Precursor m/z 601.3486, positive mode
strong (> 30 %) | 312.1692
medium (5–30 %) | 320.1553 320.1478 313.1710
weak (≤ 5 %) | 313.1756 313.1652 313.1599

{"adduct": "[2M+Na]+", "formula": "C16H23N3O2", "precursor_ion": "C32H46N6NaO4+", "instrument": "Bruker timsTOF Pro 2", "collision_energy": "40 eV", "ccs": "242.7"}
